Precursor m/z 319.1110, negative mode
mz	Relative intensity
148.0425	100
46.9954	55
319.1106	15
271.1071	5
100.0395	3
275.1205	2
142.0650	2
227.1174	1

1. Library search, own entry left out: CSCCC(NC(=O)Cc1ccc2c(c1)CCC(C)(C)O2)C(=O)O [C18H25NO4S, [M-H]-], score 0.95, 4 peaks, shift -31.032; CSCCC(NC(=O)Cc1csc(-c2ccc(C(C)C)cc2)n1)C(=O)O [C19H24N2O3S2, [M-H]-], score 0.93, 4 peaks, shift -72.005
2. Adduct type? [M-H]-
3. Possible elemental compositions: C13H18F2N2O5 (-0.3 ppm), C9H17FN8O2S (+1.1 ppm), C19H16F4 (-1.7 ppm), C16H23ClF2S (+1.8 ppm), C16H20N2O3S (-3.7 ppm); 28 CHNOPSFCl formulas within 5 ppm
4. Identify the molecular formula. C16H20N2O3S
5. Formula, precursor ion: C16H19N2O3S-
6. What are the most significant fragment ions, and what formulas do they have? 271.1071 C15H15N2O3-, 148.0425 C5H10NO2S-, 46.9954 CH3S-
7. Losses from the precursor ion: CH4S (methanethiol) to 271.1071
8. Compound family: Organic acids and derivatives > Carboxylic acids and derivatives
9. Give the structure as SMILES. CSCCC(NC(=O)Cc1c(C)[nH]c2ccccc12)C(=O)O
10. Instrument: Orbitrap ID-X
11. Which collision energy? merged NCE 20/30/60
